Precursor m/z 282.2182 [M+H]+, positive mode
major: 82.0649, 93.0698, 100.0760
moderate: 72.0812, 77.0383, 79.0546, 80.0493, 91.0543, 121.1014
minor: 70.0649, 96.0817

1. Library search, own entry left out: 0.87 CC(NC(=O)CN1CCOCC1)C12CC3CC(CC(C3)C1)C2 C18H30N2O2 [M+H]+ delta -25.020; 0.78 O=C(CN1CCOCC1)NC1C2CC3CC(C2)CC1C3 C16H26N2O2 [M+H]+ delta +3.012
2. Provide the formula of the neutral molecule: C15H27N3O2
3. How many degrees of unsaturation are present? 4
4. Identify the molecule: (2R,3S)-N-{3-aminobicyclo[3.3.1]nonan-9-yl}-2-methylmorpholine-3-carboxamide
5. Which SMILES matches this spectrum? CC1OCCNC1C(=O)NC1C2CCCC1CC(N)C2
6. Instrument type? Bruker timsTOF Pro 2
7. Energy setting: 60 eV
8. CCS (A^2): 175.3
